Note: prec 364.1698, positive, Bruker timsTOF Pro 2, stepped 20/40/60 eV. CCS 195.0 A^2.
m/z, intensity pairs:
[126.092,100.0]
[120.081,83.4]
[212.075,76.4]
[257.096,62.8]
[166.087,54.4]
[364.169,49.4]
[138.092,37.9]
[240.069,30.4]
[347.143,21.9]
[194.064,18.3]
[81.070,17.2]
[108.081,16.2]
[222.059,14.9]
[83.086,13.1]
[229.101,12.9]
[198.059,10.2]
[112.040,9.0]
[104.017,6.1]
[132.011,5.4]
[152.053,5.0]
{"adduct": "[M+H]+", "neutral_losses": "H3N (ammonia) to 347.143", "formula": "C18H25N3O3S", "smiles": "Cc1ccc(NC(=O)CSCC(=O)NC2CCCC(C(N)=O)C2)cc1", "name": "3-[2-({[(4-methylphenyl)carbamoyl]methyl}sulfanyl)acetamido]cyclohexane-1-carboxamide"}
